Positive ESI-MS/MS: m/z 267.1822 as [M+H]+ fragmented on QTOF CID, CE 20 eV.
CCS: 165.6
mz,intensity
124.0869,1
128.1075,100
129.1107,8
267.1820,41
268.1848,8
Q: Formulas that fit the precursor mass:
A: C10H23FN4O3 (-1.9 ppm), C13H22N4O2 (+2.4 ppm), C11H27N2O3P (-3.8 ppm), C12H27ClN2O2 (-4.4 ppm), C12H26O6 (+7.5 ppm); 6 CHNOPSFCl formulas within 10 ppm
Q: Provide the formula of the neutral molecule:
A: C13H22N4O2
Q: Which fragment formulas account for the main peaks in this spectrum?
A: 128.1075 C7H14NO+
Q: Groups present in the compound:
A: amide; tertiary amine; morpholine; pyrazole
Q: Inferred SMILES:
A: Cc1cc(NC(=O)CN2CC(C)OCC2C)n(C)n1
